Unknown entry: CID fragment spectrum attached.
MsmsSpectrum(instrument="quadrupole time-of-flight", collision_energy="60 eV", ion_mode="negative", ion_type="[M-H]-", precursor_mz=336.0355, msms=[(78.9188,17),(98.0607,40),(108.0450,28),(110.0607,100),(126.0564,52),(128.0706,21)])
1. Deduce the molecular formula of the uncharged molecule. C14H16BrN3O2
2. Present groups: amide; aniline nitrogen; nitrile; benzene ring; aryl bromide
3. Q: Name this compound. 4-{[(4-bromo-2-cyanophenyl)amino]methyl}oxane-4-carboxamide
4. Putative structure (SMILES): N#Cc1cc(Br)ccc1NCC1(C(N)=O)CCOCC1
